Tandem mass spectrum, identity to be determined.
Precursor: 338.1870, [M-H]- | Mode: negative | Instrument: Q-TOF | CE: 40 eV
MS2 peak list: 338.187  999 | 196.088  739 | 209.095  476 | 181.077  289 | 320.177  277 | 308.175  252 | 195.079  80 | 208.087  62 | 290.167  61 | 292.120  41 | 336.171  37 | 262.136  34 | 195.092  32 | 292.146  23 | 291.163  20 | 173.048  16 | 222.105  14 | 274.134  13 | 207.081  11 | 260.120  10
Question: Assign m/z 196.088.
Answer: C12H10N3-
Question: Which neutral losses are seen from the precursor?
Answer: H2O (water) to 320.177; CH2O (formaldehyde) to 308.175
Question: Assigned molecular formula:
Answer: C20H25N3O2
Question: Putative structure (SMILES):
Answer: Cc1cc(C)c2ncc(C#N)c(NCC3(CCO)CCOCC3)c2c1
